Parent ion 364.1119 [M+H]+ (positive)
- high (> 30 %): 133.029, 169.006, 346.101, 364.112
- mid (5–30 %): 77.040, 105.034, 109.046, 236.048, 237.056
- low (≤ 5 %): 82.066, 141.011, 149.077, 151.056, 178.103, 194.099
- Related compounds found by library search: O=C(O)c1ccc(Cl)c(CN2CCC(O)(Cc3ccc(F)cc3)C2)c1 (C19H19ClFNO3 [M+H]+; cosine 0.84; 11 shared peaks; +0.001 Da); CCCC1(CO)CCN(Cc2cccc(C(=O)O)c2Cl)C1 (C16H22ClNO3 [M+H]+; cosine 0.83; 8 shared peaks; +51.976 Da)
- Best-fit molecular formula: C19H19ClFNO3
- Assign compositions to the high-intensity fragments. 346.101 C19H18ClFNO2+; 194.099 C11H13FNO+; 109.046 C7H6F+
- Output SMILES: O=C(O)c1cccc(CN2CCC(O)(Cc3ccc(F)cc3)C2)c1Cl
- Instrument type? Bruker timsTOF Pro 2
- Collision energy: 20/40/60 eV combined
- Collision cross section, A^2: 183.0
